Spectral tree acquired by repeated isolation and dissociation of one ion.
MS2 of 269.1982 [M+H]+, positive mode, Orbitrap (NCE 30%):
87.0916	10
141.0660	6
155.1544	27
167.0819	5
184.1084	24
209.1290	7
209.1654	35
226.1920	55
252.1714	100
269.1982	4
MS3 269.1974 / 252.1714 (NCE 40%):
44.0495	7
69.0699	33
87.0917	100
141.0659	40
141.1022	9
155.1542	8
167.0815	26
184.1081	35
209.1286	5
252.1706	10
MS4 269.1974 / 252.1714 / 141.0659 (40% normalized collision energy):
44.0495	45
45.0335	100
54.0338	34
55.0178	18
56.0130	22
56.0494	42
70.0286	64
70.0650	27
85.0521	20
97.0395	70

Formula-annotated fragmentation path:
C13H25N4O2+, minus H3N gives C13H22N3O2+, minus C7H13N gives C6H9N2O2+
Formula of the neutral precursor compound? C13H24N4O2. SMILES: NC(=O)NCCC(=O)N1CCN(C2CCCC2)CC1.
